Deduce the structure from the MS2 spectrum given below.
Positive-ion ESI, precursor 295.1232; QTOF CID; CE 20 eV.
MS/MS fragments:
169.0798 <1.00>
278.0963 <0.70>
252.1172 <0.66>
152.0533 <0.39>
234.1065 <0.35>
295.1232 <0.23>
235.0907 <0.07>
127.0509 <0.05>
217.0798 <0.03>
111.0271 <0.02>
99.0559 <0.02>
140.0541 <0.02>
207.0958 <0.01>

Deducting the [M+H]+ adduct from the precursor gives 295.1232 - 1.0073 = 294.1159 Da.
Of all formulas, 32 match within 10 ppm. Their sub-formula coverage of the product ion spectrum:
C13H18N4O2S +3.0 ppm, 99%
C12H20ClFN2O3 +4.3 ppm, 87%
C11H20FN2O4P +4.9 ppm, 55%
C8H19ClN8S +5.9 ppm, 63%
C8H16F2N8S -9.3 ppm, 54%
No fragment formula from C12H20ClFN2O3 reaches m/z 152.0533, yet C13H18N4O2S explains it as C8H10NS+.
Formula C13H18N4O2S matches the most product ion signal (+3.0 ppm, 7 rings plus double bonds).
Fragment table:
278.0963 C13H16N3O2S+, loss of ammonia (H3N)
252.1172 C12H18N3OS+, loss of isocyanic acid (CHNO)
235.0907 C12H15N2OS+, loss of CH4N2O
234.1065 C12H16N3S+, loss of CH3NO2
169.0798 C8H13N2S+, loss of C5H6N2O2
152.0533 C8H10NS+, loss of C5H9N3O2
127.0509 C5H7N2O2+, loss of C8H12N2S
Pieces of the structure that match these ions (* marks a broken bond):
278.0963 *C(=O)NC1(C(=O)N2CCCC2c2csc(C)n2)CC1
252.1172 *NC1(C(=O)N2CCCC2c2csc(C)n2)CC1
235.0907 *C1(C(=O)N2CCCC2c2csc(C)n2)CC1
169.0798 *N1CCCC1c1csc(C)n1
Pretty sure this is Cc1nc(C2CCCN2C(=O)C2(NC(N)=O)CC2)cs1 - formula checks out as C13H18N4O2S.
